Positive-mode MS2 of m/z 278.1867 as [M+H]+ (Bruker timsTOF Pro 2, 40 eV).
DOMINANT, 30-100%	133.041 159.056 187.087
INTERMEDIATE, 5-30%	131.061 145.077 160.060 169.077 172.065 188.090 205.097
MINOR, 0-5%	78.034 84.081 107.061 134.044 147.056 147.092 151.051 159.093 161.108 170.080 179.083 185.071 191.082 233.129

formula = C15H23N3O2
smiles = CCOC(=O)c1cnccc1N1CCCC(N(C)C)C1
